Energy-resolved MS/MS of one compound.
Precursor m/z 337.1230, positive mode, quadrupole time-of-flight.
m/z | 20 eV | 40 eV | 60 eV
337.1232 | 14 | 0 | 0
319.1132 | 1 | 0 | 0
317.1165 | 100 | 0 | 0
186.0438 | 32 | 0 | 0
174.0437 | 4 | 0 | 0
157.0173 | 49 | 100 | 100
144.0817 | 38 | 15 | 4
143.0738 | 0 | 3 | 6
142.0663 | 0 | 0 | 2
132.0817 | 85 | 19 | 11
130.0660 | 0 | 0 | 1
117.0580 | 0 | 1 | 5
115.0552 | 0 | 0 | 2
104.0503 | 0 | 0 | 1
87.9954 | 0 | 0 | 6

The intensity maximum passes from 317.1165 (C16H18ClN4O+) at low energy to 157.0173 (C6H6ClN2O+) at high energy.
{"adduct": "[M+H]+", "fragments": "317.1165 C16H18ClN4O+; 186.0438 C7H9ClN3O+; 157.0173 C6H6ClN2O+; 132.0817 C6H11FNO+", "formula": "C16H18ClFN4O", "smiles": "Cc1c(Cl)c(C(=O)N2CCC(F)(c3cccnc3)CC2)nn1C"}
